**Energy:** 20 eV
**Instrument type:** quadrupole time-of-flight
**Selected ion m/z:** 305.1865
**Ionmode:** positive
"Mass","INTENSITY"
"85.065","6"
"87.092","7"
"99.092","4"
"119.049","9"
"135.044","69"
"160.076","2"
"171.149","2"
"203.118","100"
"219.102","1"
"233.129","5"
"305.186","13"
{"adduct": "[M+H]+", "neutral_mass": "304.1787", "precursor_ion": "C17H25N2O3+", "formula": "C17H24N2O3", "groups": "amide; secondary amine; benzene ring; piperazine", "smiles": "O=C(c1ccccc1COC1CCOCC1)N1CCNCC1"}
